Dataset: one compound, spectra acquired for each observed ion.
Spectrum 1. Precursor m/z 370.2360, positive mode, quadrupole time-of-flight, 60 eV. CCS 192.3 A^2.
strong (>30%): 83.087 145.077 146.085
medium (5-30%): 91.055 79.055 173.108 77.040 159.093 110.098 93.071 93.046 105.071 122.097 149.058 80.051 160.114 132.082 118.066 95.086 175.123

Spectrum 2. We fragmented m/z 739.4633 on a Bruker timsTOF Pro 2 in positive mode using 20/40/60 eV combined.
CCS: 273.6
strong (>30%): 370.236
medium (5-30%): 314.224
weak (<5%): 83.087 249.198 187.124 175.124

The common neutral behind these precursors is 369.2287 from 370.2360 as [M+H]+, 369.2280 from 739.4633 as [2M+H]+.
Question: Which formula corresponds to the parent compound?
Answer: C19H27N7O
Question: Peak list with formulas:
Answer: from the [2M+H]+ precursor, 370.236 C19H28N7O+, 83.087 C6H11+
Question: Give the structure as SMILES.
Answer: CC1(C(=O)NCC23CCCC2CN(c2ccc4nnnn4n2)C3)CCCC1
